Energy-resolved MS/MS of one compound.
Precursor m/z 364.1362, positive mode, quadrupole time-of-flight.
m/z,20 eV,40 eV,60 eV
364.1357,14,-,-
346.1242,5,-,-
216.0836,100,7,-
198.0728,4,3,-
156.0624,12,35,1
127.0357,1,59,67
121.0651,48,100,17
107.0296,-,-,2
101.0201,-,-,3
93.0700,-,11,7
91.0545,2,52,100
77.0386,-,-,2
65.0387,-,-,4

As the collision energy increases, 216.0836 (C10H12F2NO2+) gives way to 91.0545 (C7H7+) as the dominant ion.
- What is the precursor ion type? [M+H]+
- What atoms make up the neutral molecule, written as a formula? C19H19F2NO4
- What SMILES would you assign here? COc1ccccc1CC(=O)N(CCC(=O)O)Cc1cccc(F)c1F
